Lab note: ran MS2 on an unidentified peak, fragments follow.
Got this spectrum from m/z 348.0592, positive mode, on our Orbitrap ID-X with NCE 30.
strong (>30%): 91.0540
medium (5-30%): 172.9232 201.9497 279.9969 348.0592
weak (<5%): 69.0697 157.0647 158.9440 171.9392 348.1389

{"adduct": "[M+H]+", "neutral_mass": "347.0521", "formula": "C17H18BrNO2", "smiles": "O=C(c1ccc(Br)o1)N(Cc1ccccc1)CC1CCC1"}
